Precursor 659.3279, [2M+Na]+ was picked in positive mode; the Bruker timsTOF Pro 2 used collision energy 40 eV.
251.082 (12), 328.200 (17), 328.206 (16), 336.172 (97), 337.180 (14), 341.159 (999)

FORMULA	C16H22N4O3
FRAGMENTS	341.159 C16H22N4NaO3+
